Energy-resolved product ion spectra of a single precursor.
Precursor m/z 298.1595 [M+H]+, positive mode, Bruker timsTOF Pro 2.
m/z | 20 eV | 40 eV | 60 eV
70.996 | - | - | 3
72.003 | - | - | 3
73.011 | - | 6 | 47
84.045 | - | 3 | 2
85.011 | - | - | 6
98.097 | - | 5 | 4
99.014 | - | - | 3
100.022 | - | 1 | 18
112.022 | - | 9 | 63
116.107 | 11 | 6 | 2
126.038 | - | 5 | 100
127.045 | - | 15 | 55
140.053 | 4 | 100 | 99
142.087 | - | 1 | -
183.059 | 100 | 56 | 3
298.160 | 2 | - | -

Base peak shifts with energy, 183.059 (C8H11N2OS+) first, then 126.038 (C6H8NS+) at the top of the ramp.
- Main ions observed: 183.059 C8H11N2OS+; 140.053 C7H10NS+; 127.045 C6H9NS+; 126.038 C6H8NS+; 116.107 C6H14NO+; 112.022 C5H6NS+; 100.022 C4H6NS+
- Formula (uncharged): C14H23N3O2S
- Structure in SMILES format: Cc1cnc(C(C)CNC(=O)N2CC(C)OC(C)C2)s1
